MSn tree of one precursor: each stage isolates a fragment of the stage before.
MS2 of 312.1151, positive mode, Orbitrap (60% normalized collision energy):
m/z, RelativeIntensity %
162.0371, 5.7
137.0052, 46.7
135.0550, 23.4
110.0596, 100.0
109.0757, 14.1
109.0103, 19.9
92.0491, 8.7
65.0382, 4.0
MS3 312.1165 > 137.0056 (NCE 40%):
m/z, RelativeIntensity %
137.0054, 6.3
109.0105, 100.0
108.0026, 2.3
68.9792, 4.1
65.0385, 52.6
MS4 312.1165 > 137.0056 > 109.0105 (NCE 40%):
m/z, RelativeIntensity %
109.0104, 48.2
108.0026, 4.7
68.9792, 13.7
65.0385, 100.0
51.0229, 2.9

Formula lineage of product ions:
C17H18N3OS+ -(C10H13N3)-> C7H5OS+ -(CO)-> C6H5S+
Adduct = [M+H]+
Formula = C17H17N3OS
Smiles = O=C(CC(c1ccsc1)n1cccc1)NCc1ccccn1
Name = EiM08-39258
